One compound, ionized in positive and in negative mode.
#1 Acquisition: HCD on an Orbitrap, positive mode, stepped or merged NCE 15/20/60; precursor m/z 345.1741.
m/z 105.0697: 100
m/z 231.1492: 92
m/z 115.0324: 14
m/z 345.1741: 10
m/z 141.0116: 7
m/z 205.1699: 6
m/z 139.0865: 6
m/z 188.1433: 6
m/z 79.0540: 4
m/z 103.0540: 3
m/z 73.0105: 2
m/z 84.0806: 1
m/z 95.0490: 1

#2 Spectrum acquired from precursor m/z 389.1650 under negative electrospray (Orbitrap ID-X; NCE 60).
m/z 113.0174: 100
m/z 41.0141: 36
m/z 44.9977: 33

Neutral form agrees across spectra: 344.1668 from 345.1741 as [M+H]+; 344.1668 from 389.1650 as [M+HCOO]-.
Give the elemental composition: C18H24N4OS
Identify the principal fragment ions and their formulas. from the [M+HCOO]- precursor, 113.0174 C4H5N2S-, 41.0141 CHN2-
Output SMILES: Cc1cnc(NC(=O)NC2CCN(CCc3ccccc3)CC2)s1
